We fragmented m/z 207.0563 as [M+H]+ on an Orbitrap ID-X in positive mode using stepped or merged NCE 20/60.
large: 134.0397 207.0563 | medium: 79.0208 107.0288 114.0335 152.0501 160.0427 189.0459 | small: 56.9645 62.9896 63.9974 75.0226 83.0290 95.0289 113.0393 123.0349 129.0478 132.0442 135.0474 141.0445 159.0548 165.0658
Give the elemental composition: C10H7FN2O2. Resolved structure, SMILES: O=C(O)c1ccn(-c2cccc(F)c2)n1.
